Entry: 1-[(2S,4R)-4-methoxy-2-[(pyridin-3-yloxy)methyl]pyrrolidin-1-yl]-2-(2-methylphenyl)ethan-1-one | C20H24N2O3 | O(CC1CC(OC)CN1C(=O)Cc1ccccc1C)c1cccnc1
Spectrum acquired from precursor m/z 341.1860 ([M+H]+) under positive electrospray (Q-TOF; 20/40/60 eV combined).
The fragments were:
• 82.0655 (7)
• 105.0703 (17)
• 114.0918 (4)
• 246.1505 (100)
